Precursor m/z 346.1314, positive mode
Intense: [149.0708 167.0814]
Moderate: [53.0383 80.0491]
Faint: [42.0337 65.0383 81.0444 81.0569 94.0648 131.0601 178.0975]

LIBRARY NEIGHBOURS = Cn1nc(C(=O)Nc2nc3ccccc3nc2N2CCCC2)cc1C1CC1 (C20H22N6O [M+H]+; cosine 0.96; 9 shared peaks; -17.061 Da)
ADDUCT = [M+H]+
CANDIDATE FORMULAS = C8H18ClF2N9O2 (+0.3 ppm), C18H20ClN3O2 (-0.8 ppm), C9H24N5O5PS (+1.6 ppm); 28 CHNOPSFCl formulas within 5 ppm
FORMULA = C18H20ClN3O2
FRAGMENTS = 149.0708 C8H9N2O+; 80.0491 C5H6N+; 53.0383 C4H5+
SMILES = Cn1nc(C(=O)N2CCC(Oc3ccccc3Cl)C2)cc1C1CC1
INSTRUMENT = Orbitrap ID-X
COLLISION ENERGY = NCE 60%
